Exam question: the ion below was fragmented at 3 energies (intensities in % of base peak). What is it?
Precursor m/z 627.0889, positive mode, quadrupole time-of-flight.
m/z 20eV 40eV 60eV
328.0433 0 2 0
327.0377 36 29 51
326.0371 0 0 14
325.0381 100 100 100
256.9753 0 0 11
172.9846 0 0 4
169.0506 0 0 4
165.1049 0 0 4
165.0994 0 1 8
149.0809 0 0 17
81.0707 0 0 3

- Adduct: [2M+Na]+
- Formula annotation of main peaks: 325.0381 C12H15ClN2NaO3S+
- Formula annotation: C12H15ClN2O3S
- What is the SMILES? CC(NC(=O)CS(=O)(=O)c1ncccc1Cl)C1CC1
